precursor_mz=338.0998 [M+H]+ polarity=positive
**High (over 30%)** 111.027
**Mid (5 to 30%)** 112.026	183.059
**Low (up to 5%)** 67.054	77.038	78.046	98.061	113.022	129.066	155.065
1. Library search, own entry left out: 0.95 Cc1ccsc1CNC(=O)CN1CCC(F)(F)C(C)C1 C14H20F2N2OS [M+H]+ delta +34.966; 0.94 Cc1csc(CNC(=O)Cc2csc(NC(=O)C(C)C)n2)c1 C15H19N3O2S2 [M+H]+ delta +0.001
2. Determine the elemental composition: C15H19N3O2S2
3. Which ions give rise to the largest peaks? 183.059 C8H11N2OS+, 111.027 C6H7S+
4. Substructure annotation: amide; tertiary amine; morpholine; thiophene; thiazole
5. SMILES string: O1CCN(CC(=O)NCc2ccc(C)s2)CC1c1nccs1
6. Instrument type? Bruker timsTOF Pro 2
7. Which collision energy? 40 eV
8. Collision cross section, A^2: 179.7
